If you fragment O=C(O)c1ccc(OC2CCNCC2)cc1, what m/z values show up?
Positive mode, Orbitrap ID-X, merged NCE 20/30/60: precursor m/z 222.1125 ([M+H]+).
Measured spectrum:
big peaks [> 30 %]: m/z 56.049 [C3H6N+], 84.080 [C5H10N+], 222.112 [C12H16NO3+]
mid-size peaks [5–30 %]: m/z 42.034 [C2H4N+], 55.054 [C4H7+]
small peaks [≤ 5 %]: m/z 67.054 [C5H7+]
